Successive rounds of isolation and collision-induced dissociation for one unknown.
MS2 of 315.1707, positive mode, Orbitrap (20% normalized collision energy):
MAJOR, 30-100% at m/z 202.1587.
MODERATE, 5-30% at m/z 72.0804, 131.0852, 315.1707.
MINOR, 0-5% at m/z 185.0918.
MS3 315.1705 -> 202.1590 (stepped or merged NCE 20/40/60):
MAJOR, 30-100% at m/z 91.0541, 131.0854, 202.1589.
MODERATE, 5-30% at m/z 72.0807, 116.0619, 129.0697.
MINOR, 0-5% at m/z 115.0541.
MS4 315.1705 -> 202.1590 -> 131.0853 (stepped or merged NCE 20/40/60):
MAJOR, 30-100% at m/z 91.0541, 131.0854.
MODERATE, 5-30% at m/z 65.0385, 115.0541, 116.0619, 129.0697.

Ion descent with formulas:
C18H23N2O3+ -(C4H3NO3)-> C14H20N+ -(C4H9N)-> C10H11+
adduct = [M+H]+
formula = C18H22N2O3
name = 2-{[propyl(1,2,3,4-tetrahydronaphthalen-2-yl)amino]methyl}-1,3-oxazole-4-carboxylic acid
smiles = CCCN(Cc1nc(C(=O)O)co1)C1CCc2ccccc2C1
